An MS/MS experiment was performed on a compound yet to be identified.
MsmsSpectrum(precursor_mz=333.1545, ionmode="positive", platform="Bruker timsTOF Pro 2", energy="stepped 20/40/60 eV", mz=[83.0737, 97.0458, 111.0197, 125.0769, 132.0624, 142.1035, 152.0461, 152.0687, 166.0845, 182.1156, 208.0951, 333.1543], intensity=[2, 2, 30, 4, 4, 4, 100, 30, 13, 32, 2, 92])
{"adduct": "[M+H]+", "formula": "C14H19F3N4O2", "smiles": "COc1cc(NC(=O)N2CCC(C(F)(F)F)C(C)(C)C2)ncn1"}
